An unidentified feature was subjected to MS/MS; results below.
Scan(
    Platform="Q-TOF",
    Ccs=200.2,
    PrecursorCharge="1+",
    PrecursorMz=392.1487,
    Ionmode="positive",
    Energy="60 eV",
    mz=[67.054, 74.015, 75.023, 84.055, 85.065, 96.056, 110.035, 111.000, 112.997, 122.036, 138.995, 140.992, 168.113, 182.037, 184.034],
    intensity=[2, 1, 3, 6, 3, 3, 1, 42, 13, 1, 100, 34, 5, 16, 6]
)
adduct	[M+H]+
formula	C18H22ClN5O3
groups	amide, urea, benzene ring, pyrazole, aryl chloride
smiles	O=C(NCCNC(=O)c1ccc(Cl)cc1)Nc1cnn(CC2CCCO2)c1
